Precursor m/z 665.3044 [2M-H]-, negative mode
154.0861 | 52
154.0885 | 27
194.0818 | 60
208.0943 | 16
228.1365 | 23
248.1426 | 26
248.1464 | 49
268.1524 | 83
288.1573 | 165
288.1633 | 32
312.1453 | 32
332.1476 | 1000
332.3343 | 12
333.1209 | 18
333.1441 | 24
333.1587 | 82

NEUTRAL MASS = 333.1552
FORMULA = C16H22F3NO3
FRAGMENTS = 332.1476 C16H21F3NO3-, 268.1524 C15H20F2NO-, 194.0818 C10H12NO3-
SMILES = N1(C(=O)C2CCCC(C(F)(F)F)C2)CCC2(CC1)CC2C(=O)O
NAME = 6-[3-(trifluoromethyl)cyclohexanecarbonyl]-6-azaspiro[2.5]octane-1-carboxylic acid
INSTRUMENT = Bruker timsTOF Pro 2
COLLISION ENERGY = 60 eV
CCS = 246.7
